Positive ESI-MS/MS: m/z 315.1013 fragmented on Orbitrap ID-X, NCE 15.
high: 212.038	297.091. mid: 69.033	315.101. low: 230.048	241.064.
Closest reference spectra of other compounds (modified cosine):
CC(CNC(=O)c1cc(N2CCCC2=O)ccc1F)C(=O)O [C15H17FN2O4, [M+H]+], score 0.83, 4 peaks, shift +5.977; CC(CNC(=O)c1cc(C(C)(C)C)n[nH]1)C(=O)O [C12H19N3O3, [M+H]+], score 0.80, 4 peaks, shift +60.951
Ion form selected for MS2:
[M+H]+
Give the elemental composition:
C13H18N2O5S
Which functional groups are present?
carboxylic acid; amide; sulfonamide; benzene ring
Canonical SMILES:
c1ccc(C(=O)NCC(C)C(=O)O)cc1S(=O)(=O)N(C)C
